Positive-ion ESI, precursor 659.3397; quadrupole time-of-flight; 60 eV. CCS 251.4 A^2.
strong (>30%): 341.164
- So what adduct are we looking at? [2M+Na]+
- Calculate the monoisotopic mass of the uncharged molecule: 318.1744
- Which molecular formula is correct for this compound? C18H23FN2O2
- Peak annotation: 341.164 C18H23FN2NaO2+
